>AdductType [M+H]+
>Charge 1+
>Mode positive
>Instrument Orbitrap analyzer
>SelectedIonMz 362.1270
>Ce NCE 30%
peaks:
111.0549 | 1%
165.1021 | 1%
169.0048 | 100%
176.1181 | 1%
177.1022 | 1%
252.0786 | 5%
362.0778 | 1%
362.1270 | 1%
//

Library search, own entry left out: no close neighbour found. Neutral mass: 361.1193. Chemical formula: C18H20ClN3O3. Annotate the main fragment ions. 252.0786 C13H15ClNO2+; 169.0048 C8H6ClO2+. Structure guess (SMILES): COc1ccc(Cl)cc1C(=O)N1CCC(COc2ccc(C)nn2)C1.
